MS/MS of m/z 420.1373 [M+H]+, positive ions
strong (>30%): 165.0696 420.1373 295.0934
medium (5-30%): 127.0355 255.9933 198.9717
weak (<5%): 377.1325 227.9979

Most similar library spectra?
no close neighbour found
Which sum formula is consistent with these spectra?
C20H19F2N3O5
Chemotaxonomic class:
Organoheterocyclic compounds > Pyridines and derivatives > Pyridinecarboxylic acids and derivatives
Suggested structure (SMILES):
c1(O)c2n(cc(C(=O)NCc3ccc(F)cc3F)c1=O)CC1OCCC(C)N1C2=O
What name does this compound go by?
Dolutegravir
MS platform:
Orbitrap ID-X
Energy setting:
NCE 20%
